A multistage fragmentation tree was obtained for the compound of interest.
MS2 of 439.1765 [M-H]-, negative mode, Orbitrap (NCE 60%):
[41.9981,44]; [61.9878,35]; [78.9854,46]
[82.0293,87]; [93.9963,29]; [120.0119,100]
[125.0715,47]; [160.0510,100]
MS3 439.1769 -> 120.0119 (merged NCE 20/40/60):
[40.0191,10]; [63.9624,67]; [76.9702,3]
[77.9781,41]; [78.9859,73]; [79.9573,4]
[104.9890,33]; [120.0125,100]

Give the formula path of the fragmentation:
C18H27N6O5S- -(C15H21N5O3)-> C3H6NO2S-
{"formula": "C18H28N6O5S", "smiles": "COCCN1CCN(C(=O)Nc2ccc(N3CCN(S(C)(=O)=O)CC3)nc2)CC1=O"}
